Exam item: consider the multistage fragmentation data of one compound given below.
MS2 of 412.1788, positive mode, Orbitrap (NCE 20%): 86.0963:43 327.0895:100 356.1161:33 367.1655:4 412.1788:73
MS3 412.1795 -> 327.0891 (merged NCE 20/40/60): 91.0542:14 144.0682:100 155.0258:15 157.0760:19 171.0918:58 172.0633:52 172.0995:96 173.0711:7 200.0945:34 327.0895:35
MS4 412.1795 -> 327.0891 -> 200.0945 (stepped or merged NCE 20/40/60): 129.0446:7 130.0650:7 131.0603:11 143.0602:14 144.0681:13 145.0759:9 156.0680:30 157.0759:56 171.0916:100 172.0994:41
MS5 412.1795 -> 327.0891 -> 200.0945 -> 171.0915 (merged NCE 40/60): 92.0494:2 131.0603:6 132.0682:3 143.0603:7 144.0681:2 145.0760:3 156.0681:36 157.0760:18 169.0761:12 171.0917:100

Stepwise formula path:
C23H27ClN3O2+ -(C5H11N)-> C18H16ClN2O2+ -(C6H4ClO)-> C12H12N2O+ -(CHO)-> C11H11N2+
ADDUCT: [M+H]+
FORMULA: C23H26ClN3O2
SMILES: CC(C)(C)N1CC(c2nc3ccccc3n2CCOc2ccccc2Cl)CC1=O
